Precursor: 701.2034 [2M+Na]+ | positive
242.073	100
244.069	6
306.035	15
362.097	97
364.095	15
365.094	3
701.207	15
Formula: C15H21N3O2S2
Smiles: Cc1csc(CN(C)c2ccc(S(=O)(=O)C(C)(C)C)nc2)n1
Name: N-methyl-N-[(4-methyl-1,3-thiazol-2-yl)methyl]-6-(2-methylpropane-2-sulfonyl)pyridin-3-amine
Instrument: Bruker timsTOF Pro 2
Collision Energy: stepped 20/40/60 eV
Ccs: 252.2
